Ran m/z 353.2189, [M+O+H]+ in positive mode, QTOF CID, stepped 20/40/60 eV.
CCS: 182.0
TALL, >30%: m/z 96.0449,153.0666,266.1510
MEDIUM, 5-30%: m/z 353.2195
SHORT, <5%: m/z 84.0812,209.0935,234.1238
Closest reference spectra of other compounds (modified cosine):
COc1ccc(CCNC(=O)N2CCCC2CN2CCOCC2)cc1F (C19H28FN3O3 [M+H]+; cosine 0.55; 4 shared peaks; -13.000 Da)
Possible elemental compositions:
C17H28N4O3 (+1.7 ppm), C16H32O7 (+5.7 ppm), C17H28F4N2 (-6.4 ppm), C17H31ClF2N2 (+6.9 ppm), C14H32N4O3S (-8.3 ppm); 19 CHNOPSFCl formulas within 10 ppm
Formula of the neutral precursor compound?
C17H28N4O3
Formula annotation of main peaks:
266.1510 C13H20N3O3+, 153.0666 C7H9N2O2+, 96.0449 C5H6NO+
Structural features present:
methoxy, tertiary amine, pyrrolidine, pyrimidine
Best-matching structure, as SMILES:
COC1CC(CN2CCCC2)N(Cc2cn(C)c(=O)n(C)c2=O)C1
